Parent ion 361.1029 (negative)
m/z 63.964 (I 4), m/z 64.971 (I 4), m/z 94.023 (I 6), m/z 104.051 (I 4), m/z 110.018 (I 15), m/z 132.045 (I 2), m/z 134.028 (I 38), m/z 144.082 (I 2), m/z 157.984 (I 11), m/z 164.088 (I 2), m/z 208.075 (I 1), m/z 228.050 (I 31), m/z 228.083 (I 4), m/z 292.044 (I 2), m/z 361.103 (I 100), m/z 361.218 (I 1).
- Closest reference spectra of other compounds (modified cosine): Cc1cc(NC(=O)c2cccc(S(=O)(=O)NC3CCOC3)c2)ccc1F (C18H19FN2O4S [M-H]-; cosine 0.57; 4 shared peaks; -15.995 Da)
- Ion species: [M-H]-
- What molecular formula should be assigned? C18H19FN2O3S
- Translate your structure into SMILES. O=C(NCc1ccccc1)c1ccc(F)c(S(=O)(=O)N2CCCC2)c1
- MS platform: Bruker timsTOF Pro 2
- Which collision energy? stepped 20/40/60 eV
- CCS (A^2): 184.2
